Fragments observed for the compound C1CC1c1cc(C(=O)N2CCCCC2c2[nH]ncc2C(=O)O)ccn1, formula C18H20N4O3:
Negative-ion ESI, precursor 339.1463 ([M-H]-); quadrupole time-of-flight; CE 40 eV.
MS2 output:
80.037(4)
107.062(2)
116.050(2)
117.046(8)
118.066(100)
119.062(2)
121.077(18)
133.078(57)
161.072(82)
176.083(26)
177.066(2)
185.071(5)
295.157(9)
CCS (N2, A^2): 178.7
